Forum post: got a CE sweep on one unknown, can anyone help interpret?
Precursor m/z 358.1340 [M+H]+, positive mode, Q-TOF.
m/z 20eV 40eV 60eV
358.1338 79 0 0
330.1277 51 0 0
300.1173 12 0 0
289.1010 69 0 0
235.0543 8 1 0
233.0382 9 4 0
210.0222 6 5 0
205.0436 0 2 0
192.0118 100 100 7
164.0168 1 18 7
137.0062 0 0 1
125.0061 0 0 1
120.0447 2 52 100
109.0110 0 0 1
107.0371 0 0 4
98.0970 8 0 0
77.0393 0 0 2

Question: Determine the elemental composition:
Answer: C17H19N5O2S
Question: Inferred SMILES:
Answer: Cc1ccc(-c2nc(C(=O)N3CCCC(Cn4ccnn4)C3)cs2)o1
